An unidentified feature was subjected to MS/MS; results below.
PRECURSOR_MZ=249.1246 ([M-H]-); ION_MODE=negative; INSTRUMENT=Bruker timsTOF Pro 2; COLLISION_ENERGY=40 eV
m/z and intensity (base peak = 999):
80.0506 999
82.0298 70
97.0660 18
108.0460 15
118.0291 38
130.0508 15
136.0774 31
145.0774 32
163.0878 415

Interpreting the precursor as [M-H]- gives M = 249.1246 + 1.0073, i.e. 250.1319 Da.
For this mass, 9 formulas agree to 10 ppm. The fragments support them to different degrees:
C13H18N2O3 +0.5 ppm, 100%
C8H19ClN6O +4.0 ppm, 94%
C10H19FN2O4 -4.0 ppm, 67%
C7H19N6O2P +4.7 ppm, 100%
C11H15FN6 -9.4 ppm, 99%
Result: C13H18N2O3 (+0.5 ppm, RDBE 6). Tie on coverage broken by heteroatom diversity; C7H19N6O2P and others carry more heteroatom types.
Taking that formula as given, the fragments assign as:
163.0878 C9H11N2O-, loss of C4H6O2
145.0774 C9H9N2-, loss of C4H8O3
118.0291 C7H4NO-, loss of C6H13NO2
82.0298 C4H4NO-, loss of C9H13NO2
80.0506 C5H6N-, loss of C8H11NO3
Portions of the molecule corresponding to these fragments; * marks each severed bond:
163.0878 *N(C(=O)c1cccn1C)C1CC1
82.0298 *C(=O)N(*)C1CC1
80.0506 *c1cccn1C
Structure: CC(CN(C(=O)c1cccn1C)C1CC1)C(=O)O (C13H18N2O3).
